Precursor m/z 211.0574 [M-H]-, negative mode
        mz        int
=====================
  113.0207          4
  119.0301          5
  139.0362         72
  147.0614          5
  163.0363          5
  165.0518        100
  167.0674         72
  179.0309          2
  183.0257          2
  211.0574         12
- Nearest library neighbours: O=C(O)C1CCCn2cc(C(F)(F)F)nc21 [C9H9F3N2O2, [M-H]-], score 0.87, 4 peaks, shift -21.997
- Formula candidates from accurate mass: C11H10F2O2 (-1.0 ppm), C6H16N2O2S2 (-3.0 ppm), C6H11ClF2N4 (+3.0 ppm), C8H17ClO2S (+4.2 ppm), C14H9FO (+4.4 ppm)
- What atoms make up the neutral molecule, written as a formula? C11H10F2O2
- Peak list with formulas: 167.0674 C10H9F2-; 165.0518 C10H7F2-; 139.0362 C8H5F2-
- Deduced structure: CC1(c2ccc(F)c(F)c2)CC1C(=O)O
- State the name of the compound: 2-(3,4-difluorophenyl)-2-methylcyclopropane-1-carboxylic acid
- Which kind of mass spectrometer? Orbitrap ID-X
- Collision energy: NCE 30%
